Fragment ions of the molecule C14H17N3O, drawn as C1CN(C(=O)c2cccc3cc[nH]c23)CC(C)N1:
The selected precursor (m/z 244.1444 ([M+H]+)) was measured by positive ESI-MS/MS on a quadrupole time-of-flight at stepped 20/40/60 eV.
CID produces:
244.1458 (4) [C14H18N3O+] 144.0457 (100) [C9H6NO+] 134.0615 (2) 116.0505 (72) [C8H6N+]
89.0395 (19)
